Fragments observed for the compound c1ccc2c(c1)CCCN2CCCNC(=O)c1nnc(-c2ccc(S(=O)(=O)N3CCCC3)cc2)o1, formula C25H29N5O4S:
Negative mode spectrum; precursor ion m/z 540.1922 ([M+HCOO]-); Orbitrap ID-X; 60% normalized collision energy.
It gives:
- pico 41.9980 intens. 100 "CNO-"
- pico 44.9976 intens. 22
- pico 119.0244 intens. 9
- pico 144.0321 intens. 52
- pico 278.0608 intens. 4 "C12H12N3O3S-"
